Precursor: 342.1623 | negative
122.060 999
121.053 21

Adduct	[M-H]-
Candidate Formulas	C19H22FN3O2 (-0.1 ppm), C11H24ClF2N7O (-0.9 ppm), C16H23F2N3O3 (-3.4 ppm), C14H22F5N3O (+3.7 ppm), C14H31ClNO4P (+4.8 ppm); 23 CHNOPSFCl formulas within 5 ppm
Formula	C19H22FN3O2
Smiles	Cc1ccc(O)c(NC(=O)CN2CCN(c3ccc(F)cc3)CC2)c1
Instrument	Orbitrap ID-X
Collision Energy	60% (normalized)
